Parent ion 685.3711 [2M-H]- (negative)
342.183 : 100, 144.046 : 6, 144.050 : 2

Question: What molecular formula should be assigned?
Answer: C19H25N3O3
Question: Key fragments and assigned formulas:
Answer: 342.183 C19H24N3O3-, 144.046 C9H6NO-
Question: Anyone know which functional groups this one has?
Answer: amide, methoxy, tertiary amine, benzene ring, pyridine, piperidine
Question: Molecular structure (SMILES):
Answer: C(COC)N1CCC(CNC(=O)c2cc(=O)c3ccccc3[nH]2)CC1
Question: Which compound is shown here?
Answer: N-{[1-(2-methoxyethyl)piperidin-4-yl]methyl}-4-oxo-1,4-dihydroquinoline-2-carboxamide
Question: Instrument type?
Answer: Bruker timsTOF Pro 2
Question: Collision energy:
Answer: stepped 20/40/60 eV
Question: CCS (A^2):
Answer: 276.8
